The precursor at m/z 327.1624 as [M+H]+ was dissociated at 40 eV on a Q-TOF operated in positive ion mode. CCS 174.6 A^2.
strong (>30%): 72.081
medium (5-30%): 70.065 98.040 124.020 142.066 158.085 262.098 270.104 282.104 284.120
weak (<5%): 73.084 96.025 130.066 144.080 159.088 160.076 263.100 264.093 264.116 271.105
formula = C18H19FN4O
smiles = c12cc(NC(=O)c3ccncc3F)ccc1ccn2CCN(C)C
